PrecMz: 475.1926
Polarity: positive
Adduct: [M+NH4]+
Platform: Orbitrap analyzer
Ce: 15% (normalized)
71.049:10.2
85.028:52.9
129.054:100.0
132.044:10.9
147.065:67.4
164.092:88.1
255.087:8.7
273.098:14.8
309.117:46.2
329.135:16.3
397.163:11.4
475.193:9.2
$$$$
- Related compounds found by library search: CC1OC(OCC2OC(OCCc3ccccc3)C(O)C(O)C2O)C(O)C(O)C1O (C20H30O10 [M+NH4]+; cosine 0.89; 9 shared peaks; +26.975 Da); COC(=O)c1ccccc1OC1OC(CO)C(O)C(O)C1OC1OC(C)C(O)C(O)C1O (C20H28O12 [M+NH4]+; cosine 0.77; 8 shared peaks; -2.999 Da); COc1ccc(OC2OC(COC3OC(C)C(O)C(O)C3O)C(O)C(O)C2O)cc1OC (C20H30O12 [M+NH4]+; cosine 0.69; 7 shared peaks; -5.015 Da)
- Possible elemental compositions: C20H27NO11 (+0.8 ppm), C17H27F4N5OS2 (-1.2 ppm), C20H26F2N3O5P (+2.1 ppm); 121 CHNOPSFCl formulas within 5 ppm
- Molecular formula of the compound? C20H27NO11
- Assign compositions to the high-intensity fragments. 147.065 C6H11O4+, 129.054 C6H9O3+, 85.028 C4H5O2+
- What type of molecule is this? Carbohydrates and carbohydrate conjugates
- SMILES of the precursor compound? CC1OC(OC2C(OC(C#N)c3ccc(O)cc3)OC(CO)C(O)C2O)C(O)C(O)C1O
